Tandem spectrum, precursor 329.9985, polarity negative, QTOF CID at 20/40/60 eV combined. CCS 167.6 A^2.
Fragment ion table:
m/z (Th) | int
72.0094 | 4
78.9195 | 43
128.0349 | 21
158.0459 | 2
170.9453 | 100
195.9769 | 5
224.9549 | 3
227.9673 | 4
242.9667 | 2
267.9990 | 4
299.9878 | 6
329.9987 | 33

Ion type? [M-H]-
From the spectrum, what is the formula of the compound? C12H14BrNO5
Which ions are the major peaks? 299.9878 C11H11BrNO4-, 267.9990 C11H11BrNO2-, 227.9673 C8H7BrNO2-, 195.9769 C8H7BrN-, 170.9453 C6H4BrO-, 128.0349 C5H6NO3-, 78.9195 Br-, 72.0094 C2H2NO2-
Which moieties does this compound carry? carboxylic acid; amide; alcohol; benzene ring; aryl bromide
In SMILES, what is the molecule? CC(Oc1ccccc1Br)C(=O)NC(CO)C(=O)O
Annotated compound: 2-[2-(2-bromophenoxy)propanamido]-3-hydroxypropanoic acid
